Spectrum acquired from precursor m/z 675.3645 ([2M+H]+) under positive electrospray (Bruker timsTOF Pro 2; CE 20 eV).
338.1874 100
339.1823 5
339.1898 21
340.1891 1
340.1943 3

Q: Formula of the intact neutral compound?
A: C20H23N3O2
Q: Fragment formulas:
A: 338.1874 C20H24N3O2+
Q: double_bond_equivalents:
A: 11
